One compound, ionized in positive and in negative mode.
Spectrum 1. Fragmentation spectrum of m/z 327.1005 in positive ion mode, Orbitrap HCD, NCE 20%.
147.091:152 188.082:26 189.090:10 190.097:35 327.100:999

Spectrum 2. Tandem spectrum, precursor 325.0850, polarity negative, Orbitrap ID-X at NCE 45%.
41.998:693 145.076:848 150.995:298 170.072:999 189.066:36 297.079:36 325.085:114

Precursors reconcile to 326.0932 from 327.1005 as [M+H]+; 326.0923 from 325.0850 as [M-H]-.
{"formula": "C17H15ClN4O", "fragments": "from the [M-H]- precursor, 170.072 C10H8N3-, 145.076 C9H9N2-, 41.998 CNO-", "smiles": "Cc1ccc2nc(C)c(C(=O)NN=Cc3cccc(Cl)c3)n2c1"}
